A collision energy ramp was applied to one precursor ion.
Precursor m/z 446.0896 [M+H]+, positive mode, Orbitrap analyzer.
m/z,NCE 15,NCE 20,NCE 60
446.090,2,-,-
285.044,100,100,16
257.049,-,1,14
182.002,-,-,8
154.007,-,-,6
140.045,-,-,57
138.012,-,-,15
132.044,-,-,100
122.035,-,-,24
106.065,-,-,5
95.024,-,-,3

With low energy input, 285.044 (C13H9N4O2S+) is the prominent product ion; with high energy input, 132.044 (C8H6NO+) is.
Fragmentation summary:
285.044 C13H9N4O2S+, 257.049 C12H9N4OS+, 132.044 C8H6NO+
What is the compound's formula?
C20H14F3N5O2S
SMILES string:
c1(NC(=O)CSc2nc3[nH]ncc3c(=O)n2-c2ccccc2)cccc(C(F)(F)F)c1
